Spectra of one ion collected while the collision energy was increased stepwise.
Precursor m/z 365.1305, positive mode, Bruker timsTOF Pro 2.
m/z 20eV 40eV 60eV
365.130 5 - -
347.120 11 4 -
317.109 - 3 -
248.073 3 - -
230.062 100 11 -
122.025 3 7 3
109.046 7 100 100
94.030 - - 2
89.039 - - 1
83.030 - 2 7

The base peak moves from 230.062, C13H9FNO2+, at the lowest energy to 109.046, C7H6F+, at the highest.
Adduct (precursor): [M+H]+
Which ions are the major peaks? 347.120 C21H16FN2O2+, 230.062 C13H9FNO2+, 109.046 C7H6F+
Proposed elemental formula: C21H17FN2O3
Identify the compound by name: N-(1,3-dihydro-2-benzofuran-5-yl)-2-[(2-fluorophenyl)methoxy]pyridine-3-carboxamide
Q: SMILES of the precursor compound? O=C(Nc1ccc2c(c1)COC2)c1cccnc1OCc1ccccc1F
